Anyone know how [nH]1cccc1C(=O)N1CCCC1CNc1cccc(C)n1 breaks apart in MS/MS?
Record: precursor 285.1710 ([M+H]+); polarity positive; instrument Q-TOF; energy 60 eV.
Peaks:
m/e;Height;assignment
80.0500;0.07;C5H6N+
82.0655;0.04;C5H8N+
84.0813;0.85;C5H10N+
92.0501;0.31;C6H6N+
94.0292;1.00;C5H4NO+
107.0615;0.02;C6H7N2+
109.0768;0.41;C6H9N2+
121.0766;0.05;C7H9N2+
133.0765;0.07;C8H9N2+
135.0561;0.02;C7H7N2O+
147.0923;0.04;C9H11N2+
177.1028;0.13;C10H13N2O+
Ion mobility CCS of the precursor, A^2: 165.4
